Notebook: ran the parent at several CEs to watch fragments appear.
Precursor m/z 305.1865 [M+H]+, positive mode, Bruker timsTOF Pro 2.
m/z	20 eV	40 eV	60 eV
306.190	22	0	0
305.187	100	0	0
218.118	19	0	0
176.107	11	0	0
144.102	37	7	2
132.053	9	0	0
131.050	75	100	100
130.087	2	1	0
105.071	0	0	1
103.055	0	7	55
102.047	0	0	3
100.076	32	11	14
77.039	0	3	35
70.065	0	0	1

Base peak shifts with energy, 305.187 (C17H25N2O3+) first, then 131.050 (C9H7O+) at the top of the ramp.
Question: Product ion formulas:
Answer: 218.118 C13H16NO2+, 176.107 C11H14NO+, 144.102 C7H14NO2+, 131.050 C9H7O+, 103.055 C8H7+, 100.076 C5H10NO+, 77.039 C6H5+
Question: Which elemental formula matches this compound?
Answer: C17H24N2O3
Question: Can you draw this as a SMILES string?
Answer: CN(Cc1coc2ccccc12)CC(O)CN1CCOCC1
Question: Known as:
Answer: 1-{[(1-benzofuran-3-yl)methyl](methyl)amino}-3-(morpholin-4-yl)propan-2-ol
